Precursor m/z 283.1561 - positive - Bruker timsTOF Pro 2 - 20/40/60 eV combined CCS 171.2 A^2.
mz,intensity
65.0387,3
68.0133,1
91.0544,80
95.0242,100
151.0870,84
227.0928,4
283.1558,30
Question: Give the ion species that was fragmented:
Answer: [M+H]+
Question: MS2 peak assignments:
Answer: 227.0928 C12H11N4O+; 91.0544 C7H7+
Question: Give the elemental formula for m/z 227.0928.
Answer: C12H11N4O+
Question: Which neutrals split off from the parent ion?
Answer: C4H8 (butene) to 227.0928
Question: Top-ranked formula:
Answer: C16H18N4O
Question: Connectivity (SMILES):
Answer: CC(C)Cn1cc(-c2nc(Cc3ccccc3)no2)cn1
